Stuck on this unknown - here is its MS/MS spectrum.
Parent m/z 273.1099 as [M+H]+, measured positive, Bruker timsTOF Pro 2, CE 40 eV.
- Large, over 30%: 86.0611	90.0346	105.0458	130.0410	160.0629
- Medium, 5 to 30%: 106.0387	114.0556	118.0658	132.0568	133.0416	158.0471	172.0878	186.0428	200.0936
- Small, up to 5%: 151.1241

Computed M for [M+H]+: 273.1099 - 1.0073 = 272.1026
Candidates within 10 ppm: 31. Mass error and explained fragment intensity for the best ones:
C12H12N6O2 +1.7 ppm, 99%
C10H17N4O3P -4.4 ppm, 79%
C11H16N2O6 +6.6 ppm, 85%
C9H18F2N2O3S +7.4 ppm, 60%
C7H18FN4O4P -8.6 ppm, 54%
Top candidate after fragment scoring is C12H12N6O2 at +1.7 ppm with RDBE 10.
Major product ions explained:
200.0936 C10H10N5+, loss of C2H3NO2
186.0428 C8H4N5O+, loss of C4H9NO
160.0629 C7H6N5+, loss of C5H7NO2
158.0471 C7H4N5+, loss of C5H9NO2
86.0611 C4H8NO+, loss of C8H5N5O
Portions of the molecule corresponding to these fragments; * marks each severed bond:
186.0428 *c1nc(-c2ccc3[nH]nnc3c2)no1
86.0611 *C(C)(C)C(N)=O
The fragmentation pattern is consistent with CC(C)(C(N)=O)c1nc(-c2ccc3[nH]nnc3c2)no1, formula C12H12N6O2.
